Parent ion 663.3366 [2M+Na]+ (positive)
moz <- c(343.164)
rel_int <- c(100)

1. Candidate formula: C17H24N2O4
2. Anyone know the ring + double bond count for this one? 7
3. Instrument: Bruker timsTOF Pro 2
4. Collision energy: 20 eV
5. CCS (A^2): 238.8
